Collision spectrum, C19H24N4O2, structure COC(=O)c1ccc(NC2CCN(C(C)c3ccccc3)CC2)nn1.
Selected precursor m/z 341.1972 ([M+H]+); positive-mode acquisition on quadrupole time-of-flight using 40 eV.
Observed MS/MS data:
strong (>30%): 105.0702
medium (5-30%): 237.1353 220.1084 205.1092 154.0618 149.0713 122.0353 103.0545 84.0810 79.0543
weak (<5%): 82.0653 77.0388
CCS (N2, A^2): 180.1
